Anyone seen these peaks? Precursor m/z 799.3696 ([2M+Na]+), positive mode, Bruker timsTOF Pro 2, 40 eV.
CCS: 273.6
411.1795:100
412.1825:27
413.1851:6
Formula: C23H24N4O2
Precursor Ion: C46H48N8NaO4+
Fragments: 411.1795 C23H24N4NaO2+
